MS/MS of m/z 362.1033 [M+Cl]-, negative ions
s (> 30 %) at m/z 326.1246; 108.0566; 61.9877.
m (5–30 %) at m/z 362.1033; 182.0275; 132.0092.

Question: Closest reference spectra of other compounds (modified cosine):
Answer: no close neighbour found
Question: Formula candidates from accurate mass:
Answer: C13H18FN5O4 (-1.2 ppm), C16H17N5O3 (+2.3 ppm), C13H21ClF3N3O (+4.2 ppm), C10H19F2N5O5 (-4.7 ppm); 20 CHNOPSFCl formulas within 5 ppm
Question: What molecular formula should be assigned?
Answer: C16H17N5O3
Question: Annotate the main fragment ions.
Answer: 326.1246 C16H16N5O3-; 132.0092 C7H2NO2-; 108.0566 C5H6N3-
Question: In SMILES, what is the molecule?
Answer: O=C(Nc1ccc2c(c1)OCO2)N1CC(n2cc(C3CC3)nn2)C1
Question: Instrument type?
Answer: Orbitrap ID-X, MSn scans merged into one pseudo-MS2
Question: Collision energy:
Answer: merged NCE 15/20/40/60
